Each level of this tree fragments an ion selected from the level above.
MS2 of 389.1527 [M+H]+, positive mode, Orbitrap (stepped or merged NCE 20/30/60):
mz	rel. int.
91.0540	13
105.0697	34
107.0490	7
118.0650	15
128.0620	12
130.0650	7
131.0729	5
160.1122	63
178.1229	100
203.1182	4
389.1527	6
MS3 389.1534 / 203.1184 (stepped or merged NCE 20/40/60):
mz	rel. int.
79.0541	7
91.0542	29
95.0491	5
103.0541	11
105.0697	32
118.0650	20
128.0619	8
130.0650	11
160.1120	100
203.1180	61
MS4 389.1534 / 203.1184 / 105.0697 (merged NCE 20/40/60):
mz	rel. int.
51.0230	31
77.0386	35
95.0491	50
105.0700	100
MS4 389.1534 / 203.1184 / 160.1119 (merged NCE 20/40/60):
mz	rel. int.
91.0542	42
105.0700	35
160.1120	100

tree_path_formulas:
C20H25N2O4S+, minus C8H10O3S gives C12H15N2O+, minus C4H6N2O gives C8H9+
C20H25N2O4S+, minus C8H10O3S gives C12H15N2O+, minus CHNO gives C11H14N+
Q: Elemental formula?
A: C20H24N2O4S
Q: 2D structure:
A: CC1CN(C(=O)NCc2ccc(S(C)(=O)=O)cc2)CC(c2ccccc2)O1
